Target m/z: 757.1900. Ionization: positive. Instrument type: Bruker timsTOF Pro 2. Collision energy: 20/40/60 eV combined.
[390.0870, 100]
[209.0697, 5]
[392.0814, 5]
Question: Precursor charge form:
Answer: [2M+Na]+
Question: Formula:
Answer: C19H17N3O3S
